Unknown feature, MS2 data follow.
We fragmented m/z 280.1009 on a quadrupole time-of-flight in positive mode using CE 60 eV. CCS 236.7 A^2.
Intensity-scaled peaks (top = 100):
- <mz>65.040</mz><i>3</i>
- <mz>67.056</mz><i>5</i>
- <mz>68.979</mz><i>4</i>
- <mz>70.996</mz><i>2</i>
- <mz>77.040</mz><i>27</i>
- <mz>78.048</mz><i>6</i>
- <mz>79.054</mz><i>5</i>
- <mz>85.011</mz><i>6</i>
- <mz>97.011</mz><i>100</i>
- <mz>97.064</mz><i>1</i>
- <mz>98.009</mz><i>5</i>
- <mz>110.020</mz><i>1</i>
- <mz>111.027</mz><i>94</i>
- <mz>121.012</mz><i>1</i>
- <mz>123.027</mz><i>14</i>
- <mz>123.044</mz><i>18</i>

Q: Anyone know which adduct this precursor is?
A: [M+H]+
Q: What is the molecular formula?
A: C14H17NO3S
Q: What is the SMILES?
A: Cc1cc(C(=O)NC(CCO)c2cccs2)c(C)o1
